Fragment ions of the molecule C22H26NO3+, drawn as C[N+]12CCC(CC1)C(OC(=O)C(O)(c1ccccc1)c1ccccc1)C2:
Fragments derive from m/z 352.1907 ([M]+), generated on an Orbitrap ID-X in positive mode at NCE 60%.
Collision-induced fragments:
abundant: m/z 142.123 [C8H16NO+]
less abundant: m/z 96.081 [C6H10N+]
low abundance: m/z 70.065 [C4H8N+],105.033 [C7H5O+],124.112 [C8H14N+]
